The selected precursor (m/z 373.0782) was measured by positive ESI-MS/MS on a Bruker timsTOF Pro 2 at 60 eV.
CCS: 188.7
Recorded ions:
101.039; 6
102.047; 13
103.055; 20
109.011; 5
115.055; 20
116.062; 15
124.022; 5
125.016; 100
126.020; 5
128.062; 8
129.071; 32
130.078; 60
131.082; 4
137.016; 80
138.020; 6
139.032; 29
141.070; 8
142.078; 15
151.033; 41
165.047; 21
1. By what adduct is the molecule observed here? [M+H]+
2. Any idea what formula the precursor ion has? C19H18ClN2O2S+
3. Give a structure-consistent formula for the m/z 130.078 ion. C10H10+
4. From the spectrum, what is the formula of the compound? C19H17ClN2O2S
5. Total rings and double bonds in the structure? 12
6. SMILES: c1ccc2nc(NC(=O)C3(c4ccc(Cl)cc4)CCOCC3)sc2c1
